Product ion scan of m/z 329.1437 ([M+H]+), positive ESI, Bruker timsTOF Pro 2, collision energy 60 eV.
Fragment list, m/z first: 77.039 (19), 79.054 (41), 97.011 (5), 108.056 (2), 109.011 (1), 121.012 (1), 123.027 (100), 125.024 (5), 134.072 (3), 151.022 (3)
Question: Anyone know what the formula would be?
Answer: C17H20N4OS
Question: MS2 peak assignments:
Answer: 123.027 C7H7S+; 97.011 C5H5S+
Question: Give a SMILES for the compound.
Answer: O=C(c1sccc1C1CC1)N1CCCN(c2cccnn2)CC1
